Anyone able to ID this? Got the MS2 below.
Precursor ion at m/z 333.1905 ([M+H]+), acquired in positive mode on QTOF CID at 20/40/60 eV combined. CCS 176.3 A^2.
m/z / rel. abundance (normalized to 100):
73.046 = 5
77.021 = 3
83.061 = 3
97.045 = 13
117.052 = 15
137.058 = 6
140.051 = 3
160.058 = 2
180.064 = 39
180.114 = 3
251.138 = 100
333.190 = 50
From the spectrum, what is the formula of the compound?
C15H23F3N4O
Inferred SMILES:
c1cnc(C)n1CC(C)CNC(=O)N1CC(C)(CC(F)(F)F)C1
